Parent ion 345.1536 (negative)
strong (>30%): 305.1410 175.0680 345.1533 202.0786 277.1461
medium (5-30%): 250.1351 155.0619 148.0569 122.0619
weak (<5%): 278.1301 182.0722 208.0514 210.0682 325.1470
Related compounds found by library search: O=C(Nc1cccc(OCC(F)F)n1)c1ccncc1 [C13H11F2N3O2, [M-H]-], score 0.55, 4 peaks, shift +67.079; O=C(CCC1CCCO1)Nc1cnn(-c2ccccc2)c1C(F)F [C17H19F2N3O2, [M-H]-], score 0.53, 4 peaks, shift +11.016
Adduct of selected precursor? [M-H]-
Neutral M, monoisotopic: 346.1605
Formula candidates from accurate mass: C18H20F2N4O (+1.0 ppm), C20H26O3S (+1.8 ppm), C10H27N4O7P (-2.5 ppm), C16H25F2N2O2P (-3.7 ppm), C8H24ClFN10S (+8.7 ppm); 58 CHNOPSFCl formulas within 10 ppm
Molecular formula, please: C18H20F2N4O
Deduce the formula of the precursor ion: C18H19F2N4O-
Rings/DBs: 10
Q: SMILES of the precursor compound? Cc1ccccc1-n1ncc(NC(=O)NC23CCCC2C3)c1C(F)F
Instrument: Bruker timsTOF Pro 2
Which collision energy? 20 eV
Collision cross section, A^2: 197.4
